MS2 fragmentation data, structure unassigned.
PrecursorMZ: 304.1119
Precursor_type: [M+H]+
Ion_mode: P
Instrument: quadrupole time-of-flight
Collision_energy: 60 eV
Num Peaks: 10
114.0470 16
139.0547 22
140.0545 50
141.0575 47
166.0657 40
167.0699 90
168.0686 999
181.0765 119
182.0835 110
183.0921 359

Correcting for [M+H]+, the parent compound comes out at 304.1119 - 1.0073 = 303.1046 Da.
Formula: C15H17N3O2S, +1.6 ppm, RDBE 9 (one of 45 candidates at 10 ppm).
Sub-formulas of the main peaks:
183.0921 C12H11N2+, loss of C3H7NO2S
182.0835 C12H10N2+, loss of C3H8NO2S
181.0765 C12H9N2+, loss of C3H9NO2S
168.0686 C11H8N2+, loss of C4H10NO2S
166.0657 C12H8N+, loss of C3H10N2O2S
140.0545 C7H10NS+, loss of C8H8N2O2
Verdict: 2-{[3-(2-aminopyridin-3-yl)phenyl]methyl}-1lambda6,2-thiazolidine-1,1-dione, formula C15H17N3O2S, SMILES Nc1ncccc1-c1cccc(CN2CCCS2(=O)=O)c1.
